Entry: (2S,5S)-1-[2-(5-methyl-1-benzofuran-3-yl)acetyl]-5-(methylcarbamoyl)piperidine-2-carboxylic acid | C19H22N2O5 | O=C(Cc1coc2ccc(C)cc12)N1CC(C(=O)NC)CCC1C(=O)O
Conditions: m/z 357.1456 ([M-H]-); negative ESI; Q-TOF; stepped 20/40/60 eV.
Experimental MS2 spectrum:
{<185.094, 100> C8H13N2O3-; <357.145, 20> C19H21N2O5-; <339.135, 9> C19H19N2O4-; <139.088, 6> C7H11N2O-; <141.103, 6> C7H13N2O-; <110.061, 3> C6H8NO-; <171.045, 3> C11H7O2-; <72.045, 2> C3H6NO-}
